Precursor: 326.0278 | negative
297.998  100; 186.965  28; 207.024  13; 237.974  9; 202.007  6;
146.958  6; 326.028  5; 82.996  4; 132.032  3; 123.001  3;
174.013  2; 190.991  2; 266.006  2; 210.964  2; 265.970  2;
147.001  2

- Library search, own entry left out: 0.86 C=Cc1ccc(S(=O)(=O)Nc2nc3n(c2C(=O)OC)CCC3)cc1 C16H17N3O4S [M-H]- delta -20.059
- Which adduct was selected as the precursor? [M-H]-
- Possible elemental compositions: C12H13N3O4S2 (+1.0 ppm), C12H17Cl2FNO2P (-2.2 ppm), C17H7F2NO4 (+2.3 ppm), C6H16Cl2FN5O3S (+4.8 ppm); 89 CHNOPSFCl formulas within 10 ppm
- What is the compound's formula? C12H13N3O4S2
- What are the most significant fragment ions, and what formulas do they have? 297.998 C10H8N3O4S2-; 237.974 C8H4N3O2S2-; 146.958 C4H3O2S2-
- Detected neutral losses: C2H4 (ethylene) to 297.998
- Substructures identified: ester, methoxy, sulfonamide, thiophene, imidazole
- Output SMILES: COC(=O)c1c(NS(=O)(=O)c2cccs2)nc2n1CCC2
- MS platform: Bruker timsTOF Pro 2
- CE: 40 eV
- CCS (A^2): 175.1
